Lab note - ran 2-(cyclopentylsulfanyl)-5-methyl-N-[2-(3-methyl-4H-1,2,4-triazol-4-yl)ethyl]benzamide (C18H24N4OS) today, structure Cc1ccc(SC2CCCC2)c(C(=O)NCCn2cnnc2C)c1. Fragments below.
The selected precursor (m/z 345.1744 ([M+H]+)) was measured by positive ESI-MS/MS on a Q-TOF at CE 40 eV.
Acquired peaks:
123.0266:43 150.0377:811 151.0216:100 194.0642:999 201.0740:23 262.1266:114
